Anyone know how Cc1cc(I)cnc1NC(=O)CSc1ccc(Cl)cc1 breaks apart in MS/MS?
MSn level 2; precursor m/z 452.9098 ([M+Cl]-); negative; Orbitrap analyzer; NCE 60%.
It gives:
ABUNDANT, >30% at m/z 126.9043,142.9719.
LESS ABUNDANT, 5-30% at m/z 156.9875,182.9666,232.9571.
